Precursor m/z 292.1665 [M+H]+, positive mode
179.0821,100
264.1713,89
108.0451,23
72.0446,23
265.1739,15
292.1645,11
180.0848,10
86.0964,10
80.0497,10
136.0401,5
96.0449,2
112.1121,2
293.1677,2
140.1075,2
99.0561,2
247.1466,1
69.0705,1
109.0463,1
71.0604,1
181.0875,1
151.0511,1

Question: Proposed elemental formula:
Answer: C15H21N3O3
Question: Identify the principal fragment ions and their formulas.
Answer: 264.1713 C14H22N3O2+; 179.0821 C9H11N2O2+; 136.0401 C7H6NO2+; 108.0451 C6H6NO+; 86.0964 C5H12N+; 80.0497 C5H6N+; 72.0446 C3H6NO+
Question: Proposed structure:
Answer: CC(C)CC1C(=O)NCCN1C(=O)c1cc(C2CC2)no1
Question: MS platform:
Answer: Bruker timsTOF Pro 2
Question: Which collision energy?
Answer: stepped 20/40/60 eV
Question: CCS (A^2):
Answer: 175.4
